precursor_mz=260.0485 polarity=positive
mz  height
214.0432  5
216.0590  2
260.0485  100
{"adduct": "[M+H]+", "neutral_mass": "259.0415", "candidate_formulas": "C12H9N3O2S (-1.3 ppm), C10H3F2N7 (-2.2 ppm), C6H12Cl2FN5O (+3.6 ppm), C8H12ClF2NO4 (-4.1 ppm), C7H12F3N3S2 (-4.8 ppm); 16 CHNOPSFCl formulas within 5 ppm", "formula": "C12H9N3O2S", "precursor_ion": "C12H10N3O2S+", "smiles": "n1cscc1-c1[nH]c2ccccc2[n+]1CC(=O)[O-]", "instrument": "Orbitrap ID-X", "collision_energy": "NCE 20"}
